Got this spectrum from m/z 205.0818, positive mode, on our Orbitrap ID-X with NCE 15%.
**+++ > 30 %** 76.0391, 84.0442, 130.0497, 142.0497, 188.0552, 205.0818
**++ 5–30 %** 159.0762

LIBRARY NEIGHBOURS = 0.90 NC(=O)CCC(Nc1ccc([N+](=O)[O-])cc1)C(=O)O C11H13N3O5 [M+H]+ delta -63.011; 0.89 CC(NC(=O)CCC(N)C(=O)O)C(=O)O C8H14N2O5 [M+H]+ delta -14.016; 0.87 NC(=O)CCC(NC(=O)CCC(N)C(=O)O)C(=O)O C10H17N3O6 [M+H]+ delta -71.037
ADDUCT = [M+H]+
NEUTRAL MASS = 204.0746
CANDIDATE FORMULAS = C7H12N2O5 (-0.5 ppm), C13H10F2 (-2.6 ppm), C10H17ClS (+2.8 ppm); 4 CHNOPSFCl formulas within 5 ppm
FORMULA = C7H12N2O5
PRECURSOR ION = C7H13N2O5+
FRAGMENTS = 188.0552 C7H10NO5+; 142.0497 C6H8NO3+; 130.0497 C5H8NO3+; 84.0442 C4H6NO+; 76.0391 C2H6NO2+
NP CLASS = Amino acids and Peptides > Small peptides
SMILES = NC(CCC(=O)NCC(=O)O)C(=O)O
NAME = gamma-Glu-Gly
REPORTED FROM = Dietes robinsoniana, Dietes iridioides, Dietes bicolor, Agaricus bisporus
